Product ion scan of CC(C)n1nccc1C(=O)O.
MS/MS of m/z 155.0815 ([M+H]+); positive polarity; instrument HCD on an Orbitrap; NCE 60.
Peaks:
40.018,3.0
41.038,2.7
42.034,2.8
67.017,7.3
95.024,100.0
113.034,40.0
